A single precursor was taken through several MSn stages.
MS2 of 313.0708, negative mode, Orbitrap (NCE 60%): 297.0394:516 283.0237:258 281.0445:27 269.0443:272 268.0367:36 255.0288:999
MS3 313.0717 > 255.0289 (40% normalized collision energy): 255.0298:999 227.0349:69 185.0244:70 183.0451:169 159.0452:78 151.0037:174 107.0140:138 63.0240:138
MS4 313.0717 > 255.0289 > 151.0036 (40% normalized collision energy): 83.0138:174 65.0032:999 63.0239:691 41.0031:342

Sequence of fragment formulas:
C17H13O6- -(C3H6O)-> C14H7O5-
1. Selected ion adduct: [M-H]-
2. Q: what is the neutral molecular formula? C17H14O6
3. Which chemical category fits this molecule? Phenylpropanoids and polyketides / Flavonoids
4. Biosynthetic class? Shikimates and Phenylpropanoids / Flavonoids / Flavones
5. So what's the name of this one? Velutin
6. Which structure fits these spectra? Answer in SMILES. c1(-c2ccc(O)c(OC)c2)cc(=O)c2c(O)cc(OC)cc2o1
7. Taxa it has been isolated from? Lethedon tannensis, Artemisia gmelinii, among others
